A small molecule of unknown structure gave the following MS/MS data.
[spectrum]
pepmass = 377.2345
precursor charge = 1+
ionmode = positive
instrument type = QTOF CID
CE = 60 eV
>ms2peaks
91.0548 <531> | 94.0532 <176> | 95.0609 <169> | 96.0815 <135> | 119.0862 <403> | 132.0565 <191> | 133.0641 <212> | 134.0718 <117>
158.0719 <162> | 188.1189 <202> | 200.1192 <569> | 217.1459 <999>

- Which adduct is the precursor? [M+H]+
- Provide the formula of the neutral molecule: C23H28N4O
- Please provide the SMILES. CC(C)(CC(=O)N1CCCC(Cc2nnc3ccccn23)C1)c1ccccc1
